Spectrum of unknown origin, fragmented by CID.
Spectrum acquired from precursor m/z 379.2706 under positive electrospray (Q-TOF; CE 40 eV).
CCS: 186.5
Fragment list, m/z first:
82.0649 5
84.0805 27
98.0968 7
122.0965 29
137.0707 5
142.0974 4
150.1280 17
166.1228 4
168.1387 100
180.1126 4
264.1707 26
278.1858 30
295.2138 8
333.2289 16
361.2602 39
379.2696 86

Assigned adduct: [M+H]+. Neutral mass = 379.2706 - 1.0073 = 378.2633 Da.
The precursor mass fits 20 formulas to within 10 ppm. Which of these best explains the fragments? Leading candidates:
C20H34N4O3 +0.6 ppm, 100%
C13H34N10OS -1.2 ppm, 88%
C14H35N8O2P +3.3 ppm, 90%
C13H31FN10O2 +4.7 ppm, 85%
Fragments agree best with C20H34N4O3, which has 6 rings plus double bonds and a +0.6 ppm error.
What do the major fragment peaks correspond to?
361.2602 C20H33N4O2+, loss of water (H2O)
278.1858 C15H24N3O2+, loss of C5H11NO
264.1707 C14H22N3O2+, loss of C6H13NO
168.1387 C10H18NO+, loss of C10H17N3O2
150.1280 C10H16N+, loss of C10H19N3O3
122.0965 C8H12N+, loss of C12H23N3O3
84.0805 C5H10N+, loss of C15H25N3O3; tetrahydropyridinium (piperidine type)
Portions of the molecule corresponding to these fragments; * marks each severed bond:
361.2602 *C1(CN2CCC(N3C(=O)NC4CN(C(=O)C(C)C)CCC43)CC2)CCC1
168.1387 *C1CCN(CC2(O)CCC2)CC1
150.1280 *C1CCN(CC2(*)CCC2)CC1
84.0805 *C1CCN(*)CC1
Assigned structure CC(C)C(=O)N1CCC2C(C1)NC(=O)N2C1CCN(CC2(O)CCC2)CC1; molecular formula C20H34N4O3.
